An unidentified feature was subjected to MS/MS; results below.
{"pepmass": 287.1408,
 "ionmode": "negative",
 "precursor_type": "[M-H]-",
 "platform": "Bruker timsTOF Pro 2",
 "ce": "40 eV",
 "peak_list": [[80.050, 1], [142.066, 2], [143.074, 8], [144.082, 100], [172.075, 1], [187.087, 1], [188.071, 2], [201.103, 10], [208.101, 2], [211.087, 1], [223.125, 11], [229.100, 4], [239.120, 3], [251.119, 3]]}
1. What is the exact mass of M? 288.1474
2. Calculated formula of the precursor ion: C16H19N2O3-
3. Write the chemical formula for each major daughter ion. 223.125 C15H15N2-; 201.103 C12H13N2O-; 144.082 C10H10N-
4. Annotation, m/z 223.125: C15H15N2-
5. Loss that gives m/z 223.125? CH4O3
6. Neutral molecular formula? C16H20N2O3
7. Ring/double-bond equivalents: 8
8. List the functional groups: amide; alcohol; benzene ring; indole; pyrrolidine
9. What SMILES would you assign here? Cc1ccc2[nH]c(C(=O)N3CC(O)CC3CO)cc2c1C
